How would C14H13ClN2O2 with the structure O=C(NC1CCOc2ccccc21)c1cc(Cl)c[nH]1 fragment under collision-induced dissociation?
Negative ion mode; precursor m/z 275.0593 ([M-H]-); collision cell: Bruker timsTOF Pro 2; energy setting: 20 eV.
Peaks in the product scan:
m/z                   relative abundance
275.060               100.0
143.002               69.7
148.077               42.4
247.028               15.8
120.045               9.3
99.997                8.8
204.022               6.3
176.027               4.4
Ion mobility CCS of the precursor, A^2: 166.4
